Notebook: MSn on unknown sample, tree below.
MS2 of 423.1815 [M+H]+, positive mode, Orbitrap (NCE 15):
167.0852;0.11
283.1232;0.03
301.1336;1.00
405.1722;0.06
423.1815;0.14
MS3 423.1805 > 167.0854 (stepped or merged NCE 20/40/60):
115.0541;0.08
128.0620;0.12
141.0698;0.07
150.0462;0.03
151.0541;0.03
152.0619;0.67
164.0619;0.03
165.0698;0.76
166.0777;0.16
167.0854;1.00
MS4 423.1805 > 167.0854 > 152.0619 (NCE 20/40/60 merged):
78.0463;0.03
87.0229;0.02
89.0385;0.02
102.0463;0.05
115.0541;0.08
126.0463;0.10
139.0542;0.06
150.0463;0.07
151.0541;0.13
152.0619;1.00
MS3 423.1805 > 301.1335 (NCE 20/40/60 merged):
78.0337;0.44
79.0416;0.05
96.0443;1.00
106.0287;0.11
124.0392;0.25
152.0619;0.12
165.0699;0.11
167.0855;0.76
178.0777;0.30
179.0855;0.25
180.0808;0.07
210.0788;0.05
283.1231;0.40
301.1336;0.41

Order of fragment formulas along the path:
C26H23N4O2+ -(C6H6N2O)-> C20H17N2O+
- Molecular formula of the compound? C26H22N4O2
- Identify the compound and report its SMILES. c1(C(NC(=O)c2ccccn2)C(NC(=O)c2ccccn2)c2ccccc2)ccccc1
- What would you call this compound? N,N'-((1S,2S)-1,2-Diphenylethane-1,2-diyl)dipicolinamide
